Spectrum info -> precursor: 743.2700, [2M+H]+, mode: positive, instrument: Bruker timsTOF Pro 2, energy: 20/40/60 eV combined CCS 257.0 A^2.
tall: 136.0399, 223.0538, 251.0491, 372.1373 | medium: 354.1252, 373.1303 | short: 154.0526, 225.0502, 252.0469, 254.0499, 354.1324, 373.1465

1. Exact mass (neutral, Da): 371.1304
2. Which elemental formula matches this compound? C19H21N3O3S
3. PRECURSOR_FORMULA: C38H43N6O6S2+
4. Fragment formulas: 223.0538 C10H11N2O2S+; 136.0399 C7H6NO2+
5. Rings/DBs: 11
6. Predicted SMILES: Cc1ccc(C(=O)N2CSCC2C(=O)Nc2ccc(C)c(C)c2)c(=O)[nH]1
7. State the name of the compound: N-(3,4-dimethylphenyl)-3-(6-methyl-2-oxo-1,2-dihydropyridine-3-carbonyl)-1,3-thiazolidine-4-carboxamide
